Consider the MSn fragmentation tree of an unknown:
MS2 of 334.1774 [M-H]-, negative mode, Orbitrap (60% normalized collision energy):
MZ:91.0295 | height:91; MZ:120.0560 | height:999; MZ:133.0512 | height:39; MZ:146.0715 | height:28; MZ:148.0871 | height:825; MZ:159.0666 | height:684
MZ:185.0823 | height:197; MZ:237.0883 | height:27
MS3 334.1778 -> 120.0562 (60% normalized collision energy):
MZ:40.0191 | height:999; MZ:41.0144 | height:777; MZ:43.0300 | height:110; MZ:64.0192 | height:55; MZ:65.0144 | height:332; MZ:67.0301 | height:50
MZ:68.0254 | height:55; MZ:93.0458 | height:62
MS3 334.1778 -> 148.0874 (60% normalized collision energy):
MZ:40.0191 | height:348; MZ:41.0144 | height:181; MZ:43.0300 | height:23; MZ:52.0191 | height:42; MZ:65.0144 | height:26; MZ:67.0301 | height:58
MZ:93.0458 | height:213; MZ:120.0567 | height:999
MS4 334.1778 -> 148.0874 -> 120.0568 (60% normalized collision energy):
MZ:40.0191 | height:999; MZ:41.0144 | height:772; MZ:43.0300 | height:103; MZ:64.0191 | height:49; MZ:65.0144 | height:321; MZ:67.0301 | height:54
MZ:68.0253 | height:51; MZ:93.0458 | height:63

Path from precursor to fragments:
C18H20N7- -(C12H14N4)-> C6H6N3-
C18H20N7- -(C10H10N4)-> C8H10N3- -(C2H4)-> C6H6N3-
Question: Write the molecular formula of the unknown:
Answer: C18H21N7
Question: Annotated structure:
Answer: c1nc(C2CCC2)cc(N2CCN(c3ncnc4cc[nH]c34)CC2)n1
